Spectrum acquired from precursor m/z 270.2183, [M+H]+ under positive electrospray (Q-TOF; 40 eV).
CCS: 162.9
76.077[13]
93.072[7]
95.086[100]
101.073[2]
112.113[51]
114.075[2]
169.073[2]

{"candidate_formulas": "C14H27N3O2 (+2.6 ppm), C7H24FN9O (+8.3 ppm)", "formula": "C14H27N3O2", "fragments": "112.113 C7H14N+, 95.086 C7H11+, 76.077 C3H10NO+", "smiles": "CN(CCO)C1(CNC(=O)NC2CC2)CCCCC1"}
